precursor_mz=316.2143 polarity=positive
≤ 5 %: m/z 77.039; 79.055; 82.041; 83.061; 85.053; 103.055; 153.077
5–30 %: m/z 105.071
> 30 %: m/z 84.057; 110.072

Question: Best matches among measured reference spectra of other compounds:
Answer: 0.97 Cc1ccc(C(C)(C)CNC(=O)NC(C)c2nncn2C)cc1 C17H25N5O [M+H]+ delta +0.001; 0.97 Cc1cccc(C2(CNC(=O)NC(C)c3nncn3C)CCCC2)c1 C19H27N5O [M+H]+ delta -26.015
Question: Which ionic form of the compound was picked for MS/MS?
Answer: [M+H]+
Question: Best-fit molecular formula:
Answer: C17H25N5O
Question: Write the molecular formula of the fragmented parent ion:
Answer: C17H26N5O+
Question: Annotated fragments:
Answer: 110.072 C5H8N3+, 84.057 C3H6N3+
Question: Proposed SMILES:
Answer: Cc1cccc(C(C)(C)CNC(=O)NC(C)c2nncn2C)c1
Question: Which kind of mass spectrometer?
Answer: Bruker timsTOF Pro 2
Question: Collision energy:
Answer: 60 eV
Question: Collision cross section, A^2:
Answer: 172.9
